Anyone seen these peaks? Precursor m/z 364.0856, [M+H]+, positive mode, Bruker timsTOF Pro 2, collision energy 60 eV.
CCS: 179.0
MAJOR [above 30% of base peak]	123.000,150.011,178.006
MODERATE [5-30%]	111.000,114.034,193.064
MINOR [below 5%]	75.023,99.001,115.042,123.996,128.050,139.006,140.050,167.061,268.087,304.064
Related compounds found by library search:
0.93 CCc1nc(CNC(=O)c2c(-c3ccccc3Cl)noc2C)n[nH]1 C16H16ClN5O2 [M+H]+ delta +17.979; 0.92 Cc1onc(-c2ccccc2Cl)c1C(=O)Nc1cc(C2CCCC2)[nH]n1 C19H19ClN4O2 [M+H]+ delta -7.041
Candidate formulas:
C10H23ClN3O5PS (-0.4 ppm), C20H14ClN3O2 (+2.4 ppm), C17H15ClF5N (-8.2 ppm), C13H19FN3O4PS (-9.6 ppm); 115 CHNOPSFCl formulas within 10 ppm
What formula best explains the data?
C20H14ClN3O2
MS2 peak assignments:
178.006 C9H5ClNO+; 150.011 C8H5ClN+; 140.050 C10H6N+; 128.050 C9H6N+; 111.000 C6H4Cl+
Annotation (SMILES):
Cc1onc(-c2ccccc2Cl)c1C(=O)Nc1cccc2cccnc12
